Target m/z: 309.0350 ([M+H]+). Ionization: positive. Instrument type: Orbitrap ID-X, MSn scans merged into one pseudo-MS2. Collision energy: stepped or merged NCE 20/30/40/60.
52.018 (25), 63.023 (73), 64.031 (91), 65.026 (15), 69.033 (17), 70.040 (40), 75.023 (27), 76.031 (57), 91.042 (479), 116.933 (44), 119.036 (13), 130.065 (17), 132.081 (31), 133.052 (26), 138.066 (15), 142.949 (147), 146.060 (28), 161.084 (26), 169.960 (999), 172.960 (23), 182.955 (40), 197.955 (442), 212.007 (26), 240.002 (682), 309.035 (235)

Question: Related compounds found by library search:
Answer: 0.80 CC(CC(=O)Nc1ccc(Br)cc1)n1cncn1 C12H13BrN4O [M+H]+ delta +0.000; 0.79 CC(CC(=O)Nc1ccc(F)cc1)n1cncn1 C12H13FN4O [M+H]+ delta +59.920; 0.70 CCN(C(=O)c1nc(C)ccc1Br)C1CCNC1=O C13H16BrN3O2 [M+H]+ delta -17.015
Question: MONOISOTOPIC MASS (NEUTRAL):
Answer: 308.0273
Question: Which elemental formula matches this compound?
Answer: C12H13BrN4O
Question: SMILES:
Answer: CC(Cn1cncn1)C(=O)Nc1ccc(Br)cc1
Question: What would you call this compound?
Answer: N-(4-bromophenyl)-2-methyl-3-(1H-1,2,4-triazol-1-yl)propanamide
